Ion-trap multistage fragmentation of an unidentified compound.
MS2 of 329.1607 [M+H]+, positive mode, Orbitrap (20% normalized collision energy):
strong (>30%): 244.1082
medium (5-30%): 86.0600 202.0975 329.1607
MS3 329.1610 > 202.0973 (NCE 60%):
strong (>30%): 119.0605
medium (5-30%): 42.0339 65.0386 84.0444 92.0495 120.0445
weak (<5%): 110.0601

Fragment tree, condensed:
C17H21N4O3+ -(C6H9NO2)-> C11H12N3O+
1. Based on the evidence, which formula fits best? C17H20N4O3
2. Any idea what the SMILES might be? Cc1cc(=O)nc(-c2ccc(NC(=O)CC3COCCN3)cc2)[nH]1
